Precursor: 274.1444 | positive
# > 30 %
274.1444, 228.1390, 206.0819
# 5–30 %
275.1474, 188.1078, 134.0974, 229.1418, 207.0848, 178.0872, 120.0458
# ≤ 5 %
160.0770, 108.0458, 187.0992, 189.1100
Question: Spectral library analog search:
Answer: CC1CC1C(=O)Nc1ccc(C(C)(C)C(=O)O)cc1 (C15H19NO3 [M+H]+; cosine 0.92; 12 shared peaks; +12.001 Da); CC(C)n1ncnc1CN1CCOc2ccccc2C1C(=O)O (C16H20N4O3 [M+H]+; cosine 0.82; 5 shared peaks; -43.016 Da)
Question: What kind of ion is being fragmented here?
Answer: [M+H]+
Question: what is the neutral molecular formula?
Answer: C16H19NO3
Question: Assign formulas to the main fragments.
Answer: 228.1390 C15H18NO+, 206.0819 C11H12NO3+, 188.1078 C12H14NO+, 178.0872 C10H12NO2+, 134.0974 C9H12N+
Question: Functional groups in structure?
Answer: carboxylic acid, amide, benzene ring
Question: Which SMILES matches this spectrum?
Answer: CC(C)(C(=O)O)c1ccc(NC(=O)C2CC=CC2)cc1
Question: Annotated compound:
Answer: 2-[4-(cyclopent-3-ene-1-amido)phenyl]-2-methylpropanoic acid
Question: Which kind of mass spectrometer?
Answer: Bruker timsTOF Pro 2
Question: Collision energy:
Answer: 20 eV
Question: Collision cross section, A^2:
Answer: 171.2
